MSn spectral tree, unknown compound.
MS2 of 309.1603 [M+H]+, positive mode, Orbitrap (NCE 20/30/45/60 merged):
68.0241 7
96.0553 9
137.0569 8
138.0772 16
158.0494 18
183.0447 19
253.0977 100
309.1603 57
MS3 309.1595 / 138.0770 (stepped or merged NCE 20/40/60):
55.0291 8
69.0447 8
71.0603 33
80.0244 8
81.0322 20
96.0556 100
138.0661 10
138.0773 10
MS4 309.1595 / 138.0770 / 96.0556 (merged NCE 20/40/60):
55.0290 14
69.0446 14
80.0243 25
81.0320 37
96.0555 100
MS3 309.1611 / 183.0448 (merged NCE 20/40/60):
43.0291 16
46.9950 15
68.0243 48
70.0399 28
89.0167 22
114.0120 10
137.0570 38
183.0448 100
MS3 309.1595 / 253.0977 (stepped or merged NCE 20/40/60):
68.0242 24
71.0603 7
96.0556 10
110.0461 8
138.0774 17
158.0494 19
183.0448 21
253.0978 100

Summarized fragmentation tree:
C12H21N8S+, minus C7H13N3S gives C5H8N5+, minus CH2N2 gives C4H6N3+
C12H21N8S+, minus C4H8 gives C8H13N8S+
1. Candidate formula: C12H20N8S
2. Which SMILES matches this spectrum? CCNc1nc(NC(C)(C)C)nc(-n2cnc(SC)n2)n1
3. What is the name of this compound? N2-TERT-BUTYL-N4-ETHYL-6-[3-(METHYLSULFANYL)-1H-1,2,4-TRIAZOL-1-YL]-1,3,5-TRIAZINE-2,4-DIAMINE
